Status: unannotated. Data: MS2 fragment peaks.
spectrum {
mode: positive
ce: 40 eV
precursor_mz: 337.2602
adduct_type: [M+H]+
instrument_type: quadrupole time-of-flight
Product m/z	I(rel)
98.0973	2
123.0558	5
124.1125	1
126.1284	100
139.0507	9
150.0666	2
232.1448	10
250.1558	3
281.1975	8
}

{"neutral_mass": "336.2525", "fragments": "232.1448 C13H18N3O+, 139.0507 C6H7N2O2+, 126.1284 C8H16N+", "formula": "C18H32N4O2", "groups": "ester; secondary amine; tertiary amine; piperidine; pyrazole", "smiles": "CN1CCC(C)(CNCc2c(C(=O)OC(C)(C)C)cnn2C)CC1"}
